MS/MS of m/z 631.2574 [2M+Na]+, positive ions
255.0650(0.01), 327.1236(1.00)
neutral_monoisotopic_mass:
304.1336
Which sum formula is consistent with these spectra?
C15H17FN4O2
What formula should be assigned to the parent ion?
C30H34F2N8NaO4+
Instrument:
Bruker timsTOF Pro 2
Energy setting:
60 eV
CCS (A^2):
258.5
